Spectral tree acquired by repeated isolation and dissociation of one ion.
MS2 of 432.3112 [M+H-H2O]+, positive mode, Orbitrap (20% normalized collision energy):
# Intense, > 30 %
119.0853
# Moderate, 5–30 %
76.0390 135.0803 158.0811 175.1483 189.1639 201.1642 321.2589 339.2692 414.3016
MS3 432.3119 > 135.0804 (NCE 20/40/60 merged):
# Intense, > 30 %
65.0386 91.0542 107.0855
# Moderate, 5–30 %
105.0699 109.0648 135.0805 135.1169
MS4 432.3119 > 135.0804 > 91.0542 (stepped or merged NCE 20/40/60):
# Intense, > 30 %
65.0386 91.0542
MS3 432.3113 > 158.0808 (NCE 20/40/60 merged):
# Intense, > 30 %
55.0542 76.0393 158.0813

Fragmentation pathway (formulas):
C26H42NO4+ -(C17H31NO3)-> C9H11O+ -(C2H4O)-> C7H7+
C26H42NO4+ -(C19H30O)-> C7H12NO3+
Formula	C26H43NO5
Smiles	CC(CCC(=O)NCC(=O)O)C1CCC2C3C(O)CC4CC(O)CCC4(C)C3CCC12C
